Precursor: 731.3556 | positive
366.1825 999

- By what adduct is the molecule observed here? [2M+H]+
- What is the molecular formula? C21H23N3O3
- Proposed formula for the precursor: C42H47N6O6+
- MS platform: Bruker timsTOF Pro 2
- CE: 20 eV
- CCS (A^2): 266.7
